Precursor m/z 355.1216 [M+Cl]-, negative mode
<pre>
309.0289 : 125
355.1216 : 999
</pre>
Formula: C20H20N2O2
MS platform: Orbitrap ID-X
Which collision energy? 15% (normalized)
